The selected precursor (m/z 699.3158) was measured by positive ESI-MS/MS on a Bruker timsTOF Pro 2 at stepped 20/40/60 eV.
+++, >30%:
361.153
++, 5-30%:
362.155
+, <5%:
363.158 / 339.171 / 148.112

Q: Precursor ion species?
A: [2M+Na]+
Q: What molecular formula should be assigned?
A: C20H22N2O3
Q: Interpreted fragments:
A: 361.153 C20H22N2NaO3+
Q: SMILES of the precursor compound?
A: COc1cccc(C(=O)NCC(=O)NC2(C)Cc3ccccc3C2)c1
